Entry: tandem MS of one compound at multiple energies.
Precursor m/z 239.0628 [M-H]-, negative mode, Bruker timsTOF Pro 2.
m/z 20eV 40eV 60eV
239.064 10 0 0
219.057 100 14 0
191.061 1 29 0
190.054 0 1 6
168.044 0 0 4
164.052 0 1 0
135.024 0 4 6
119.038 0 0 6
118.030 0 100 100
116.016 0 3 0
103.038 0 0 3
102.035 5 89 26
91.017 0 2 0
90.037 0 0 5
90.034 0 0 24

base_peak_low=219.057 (C14H7N2O-); base_peak_high=118.030 (C7H4NO-)
Elemental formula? C14H9FN2O. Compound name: 3-cyano-N-(2-fluorophenyl)benzamide. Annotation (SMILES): N#Cc1cccc(C(=O)Nc2ccccc2F)c1.
